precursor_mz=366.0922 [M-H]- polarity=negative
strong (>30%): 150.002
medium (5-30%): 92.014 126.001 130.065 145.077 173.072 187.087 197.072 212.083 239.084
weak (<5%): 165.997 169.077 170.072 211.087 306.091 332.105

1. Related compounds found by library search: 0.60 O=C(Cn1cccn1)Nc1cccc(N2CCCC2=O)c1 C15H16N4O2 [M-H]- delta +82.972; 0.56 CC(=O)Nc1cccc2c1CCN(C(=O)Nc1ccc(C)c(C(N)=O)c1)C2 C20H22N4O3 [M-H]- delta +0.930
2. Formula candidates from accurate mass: C13H22ClF4NO2S (-0.3 ppm), C12H17N9OS2 (-0.7 ppm), C19H17N3O3S (+1.1 ppm), C8H20ClF2N7O3S (-2.8 ppm), C15H23ClFNO4S (-7.0 ppm); 117 CHNOPSFCl formulas within 10 ppm
3. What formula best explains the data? C19H17N3O3S
4. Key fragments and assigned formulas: 173.072 C10H9N2O-; 150.002 C7H4NOS-; 145.077 C9H9N2-
5. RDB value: 13
6. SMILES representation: CC(=O)Nc1cccc2c1CCN(C(=O)c1csc(-c3ccoc3)n1)C2
7. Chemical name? N-{2-[2-(furan-3-yl)-1,3-thiazole-4-carbonyl]-1,2,3,4-tetrahydroisoquinolin-5-yl}acetamide
8. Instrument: Bruker timsTOF Pro 2
9. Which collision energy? 40 eV
10. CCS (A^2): 195.6
